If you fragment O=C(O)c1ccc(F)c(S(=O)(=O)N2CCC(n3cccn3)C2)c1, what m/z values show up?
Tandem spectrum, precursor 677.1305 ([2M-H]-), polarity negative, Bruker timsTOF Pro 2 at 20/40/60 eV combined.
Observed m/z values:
158.9919 3 C6H4FO2S-
174.0026 2 C6H5FNO2S-
210.1037 3
274.0657 4 C13H12N3O2S-
338.0616 100 C14H13FN3O4S-
CCS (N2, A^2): 240.7
